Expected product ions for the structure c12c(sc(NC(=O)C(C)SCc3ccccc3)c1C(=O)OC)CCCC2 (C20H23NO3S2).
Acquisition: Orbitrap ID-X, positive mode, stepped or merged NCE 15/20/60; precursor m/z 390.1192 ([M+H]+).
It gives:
+ (up to 5%): 178.0321	192.0476	224.0740. ++ (5 to 30%): 117.0698	151.0575	180.0477	212.0740	390.1192. +++ (over 30%): 91.0541	206.0634	234.0585	358.0929.
